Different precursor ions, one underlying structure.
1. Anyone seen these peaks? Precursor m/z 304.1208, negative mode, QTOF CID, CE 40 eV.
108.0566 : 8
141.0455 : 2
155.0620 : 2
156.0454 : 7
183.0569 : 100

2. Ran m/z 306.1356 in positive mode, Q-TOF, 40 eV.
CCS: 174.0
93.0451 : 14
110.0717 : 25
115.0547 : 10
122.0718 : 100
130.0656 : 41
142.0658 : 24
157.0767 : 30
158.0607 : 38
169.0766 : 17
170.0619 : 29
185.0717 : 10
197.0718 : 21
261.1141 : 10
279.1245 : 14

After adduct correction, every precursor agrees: 305.1281 from 304.1208 as [M-H]-, 305.1283 from 306.1356 as [M+H]+.
FORMULA: C17H15N5O
FRAGMENTS: from the [M-H]- precursor, 183.0569 C11H7N2O-; 156.0454 C10H6NO-; 108.0566 C5H6N3-
NAME: 1'-(4-methylpyrimidin-2-yl)-2-oxo-1,2-dihydrospiro[indole-3,3'-pyrrolidine]-4'-carbonitrile
SMILES: Cc1ccnc(N2CC(C#N)C3(C2)C(=O)Nc2ccccc23)n1
